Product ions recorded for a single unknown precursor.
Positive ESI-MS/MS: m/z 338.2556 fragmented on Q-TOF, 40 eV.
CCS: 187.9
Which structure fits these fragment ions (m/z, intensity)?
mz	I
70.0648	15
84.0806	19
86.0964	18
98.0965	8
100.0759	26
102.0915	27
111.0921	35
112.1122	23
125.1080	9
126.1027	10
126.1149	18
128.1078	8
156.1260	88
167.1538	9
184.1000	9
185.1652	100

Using [M+H]+, the arithmetic 338.2556 - 1.0073 gives 337.2483 Da for M.
10 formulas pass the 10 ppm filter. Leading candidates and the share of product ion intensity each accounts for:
C17H31N5O2 +1.6 ppm, 98%
C15H30F3N5 +8.9 ppm, 83%
C12H29F2N9 -9.1 ppm, 83%
The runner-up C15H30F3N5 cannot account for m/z 128.1078, which C17H31N5O2 explains as C7H14NO+.
Best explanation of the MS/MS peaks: C17H31N5O2 (+1.6 ppm, RDBE 5).
Key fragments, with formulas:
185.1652 C10H21N2O+, loss of C7H11N3O
126.1149 C7H14N2+, loss of C10H18N3O2
112.1122 C7H14N+, loss of C10H18N4O2
111.0921 C6H11N2+, loss of C11H21N3O2
102.0915 C5H12NO+, loss of C12H20N4O
100.0759 C5H10NO+, loss of C12H22N4O
84.0806 C5H10N+, loss of C12H22N4O2
Answer: 2-[3-ethyl-4-(2-hydroxypropyl)piperazin-1-yl]-N-(2-propyl-2,3-dihydro-1H-pyrazol-3-ylidene)acetamide; C17H31N5O2; CCCn1[nH]ccc1=NC(=O)CN1CCN(CC(C)O)C(CC)C1
